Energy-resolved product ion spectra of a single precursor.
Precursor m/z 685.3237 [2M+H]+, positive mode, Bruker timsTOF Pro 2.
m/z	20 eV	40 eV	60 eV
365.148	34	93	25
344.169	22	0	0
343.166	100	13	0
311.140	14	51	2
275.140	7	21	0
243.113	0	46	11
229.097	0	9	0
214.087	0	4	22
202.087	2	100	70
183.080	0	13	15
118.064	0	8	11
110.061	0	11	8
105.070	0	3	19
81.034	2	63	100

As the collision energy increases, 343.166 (C19H23N2O4+) gives way to 81.034 (C5H5O+) as the dominant ion.
Molecular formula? C19H22N2O4. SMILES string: COCc1ccccc1CNC(=O)C1CC(=O)N(Cc2ccco2)C1.
